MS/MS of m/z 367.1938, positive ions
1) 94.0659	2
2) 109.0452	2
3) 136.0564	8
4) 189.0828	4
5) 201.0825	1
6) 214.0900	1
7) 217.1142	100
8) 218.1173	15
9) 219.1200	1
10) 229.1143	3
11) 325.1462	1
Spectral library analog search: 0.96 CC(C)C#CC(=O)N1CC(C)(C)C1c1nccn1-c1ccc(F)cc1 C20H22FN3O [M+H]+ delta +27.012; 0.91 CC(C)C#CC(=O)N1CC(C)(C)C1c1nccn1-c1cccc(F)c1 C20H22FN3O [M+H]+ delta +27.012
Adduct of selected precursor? [M+H]+
Neutral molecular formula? C21H23FN4O
Translate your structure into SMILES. CC1CC(C#N)(C(=O)N2CC(C)(C)C2c2nccn2-c2ccc(F)cc2)C1
Instrument: Bruker timsTOF Pro 2
Collision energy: 40 eV
CCS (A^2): 186.7
